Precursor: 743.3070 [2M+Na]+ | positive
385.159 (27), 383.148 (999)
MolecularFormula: C21H20N4O2. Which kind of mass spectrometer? Bruker timsTOF Pro 2. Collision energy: 20 eV. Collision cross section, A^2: 258.9.
